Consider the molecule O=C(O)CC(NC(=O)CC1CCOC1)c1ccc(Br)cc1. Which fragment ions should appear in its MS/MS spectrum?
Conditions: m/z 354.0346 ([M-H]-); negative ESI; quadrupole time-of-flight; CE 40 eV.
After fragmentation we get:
peak_mz RA
78.918 23
84.045 4
98.061 42
126.055 6
128.072 100
180.965 8
241.983 57
Collision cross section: 180.6
